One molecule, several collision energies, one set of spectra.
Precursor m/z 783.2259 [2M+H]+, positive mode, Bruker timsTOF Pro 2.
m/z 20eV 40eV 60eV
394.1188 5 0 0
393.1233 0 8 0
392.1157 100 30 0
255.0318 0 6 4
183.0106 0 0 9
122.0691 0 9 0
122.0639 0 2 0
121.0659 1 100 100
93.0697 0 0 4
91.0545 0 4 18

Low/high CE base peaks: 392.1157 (C19H22NO6S+) / 121.0659 (C8H9O+).
Which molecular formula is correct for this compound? C19H21NO6S. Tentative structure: COc1ccccc1CNC(=O)CCS(=O)(=O)c1ccc2c(c1)OCCO2.
